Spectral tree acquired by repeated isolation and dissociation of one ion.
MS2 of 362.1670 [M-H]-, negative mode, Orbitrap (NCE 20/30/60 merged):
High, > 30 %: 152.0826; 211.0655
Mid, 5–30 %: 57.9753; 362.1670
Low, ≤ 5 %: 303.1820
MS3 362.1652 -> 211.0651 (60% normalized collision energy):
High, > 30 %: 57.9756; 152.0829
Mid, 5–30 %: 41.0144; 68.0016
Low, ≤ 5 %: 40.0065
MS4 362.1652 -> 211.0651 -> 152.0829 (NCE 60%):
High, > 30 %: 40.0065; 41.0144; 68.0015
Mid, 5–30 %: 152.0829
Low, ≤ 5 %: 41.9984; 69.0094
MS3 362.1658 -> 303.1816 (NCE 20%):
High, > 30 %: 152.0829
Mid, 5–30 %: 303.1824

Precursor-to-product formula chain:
C17H24N5O2S- -(C9H13NO)-> C8H11N4OS- -(CHNS)-> C7H10N3O-
C17H24N5O2S- -(CHNS)-> C16H23N4O2-
Determine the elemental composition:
C17H25N5O2S
Structure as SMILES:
O=C(Nc1nncs1)C1CCN(C(=O)NCC2CC3CCC2C3)CC1
